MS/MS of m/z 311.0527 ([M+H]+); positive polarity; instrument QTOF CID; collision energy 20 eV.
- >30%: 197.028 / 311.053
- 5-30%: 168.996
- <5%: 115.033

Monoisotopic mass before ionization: 310.0446. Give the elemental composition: C13H14N2O3S2. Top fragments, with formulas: 197.028 C9H9O3S+, 168.996 C7H5O3S+. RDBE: 8. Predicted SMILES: CCS(=O)(=O)c1ccccc1C(=O)N=c1sccn1C. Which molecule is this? 2-(ethanesulfonyl)-N-(3-methyl-2,3-dihydro-1,3-thiazol-2-ylidene)benzamide.
